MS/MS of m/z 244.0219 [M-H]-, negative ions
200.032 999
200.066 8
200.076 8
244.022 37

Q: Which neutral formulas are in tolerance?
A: C13H5F2NO2 (+1.4 ppm), C7H11Cl2F2N3 (-2.6 ppm), C10H6F3NO3 (-3.3 ppm); 15 CHNOPSFCl formulas within 5 ppm
Q: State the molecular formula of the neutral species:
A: C10H6F3NO3
Q: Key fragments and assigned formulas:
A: 200.032 C9H5F3NO-
Q: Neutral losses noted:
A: CO2 (carbon dioxide) to 200.032
Q: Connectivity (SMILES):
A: Cc1cc(C(F)(F)F)c2cc(C(=O)O)oc2n1
Q: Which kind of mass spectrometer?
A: Orbitrap ID-X
Q: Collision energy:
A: NCE 15
